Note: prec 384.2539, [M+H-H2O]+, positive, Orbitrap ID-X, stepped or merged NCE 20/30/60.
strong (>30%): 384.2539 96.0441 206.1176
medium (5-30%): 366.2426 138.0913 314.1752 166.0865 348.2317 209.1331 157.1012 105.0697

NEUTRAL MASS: 401.2566
FORMULA: C24H35NO4
FRAGMENTS: 366.2426 C24H32NO2+; 348.2317 C24H30NO+; 314.1752 C19H24NO3+; 206.1176 C12H16NO2+; 96.0441 C5H6NO+
NP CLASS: Alkaloids; Pseudoalkaloids; Cytochalasan alkaloids
GROUPS: lactam; ketone; alcohol
NAME: Aspochalasin D
SMILES: C1(CC(C)C)NC(=O)C23C(=O)C=CC(O)C(O)CCC(C)=CC2C=C(C)C(C)C13
REPORTED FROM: Aspergillus microcysticus, Aspergillus flavipes, Aspergillus neoniveus
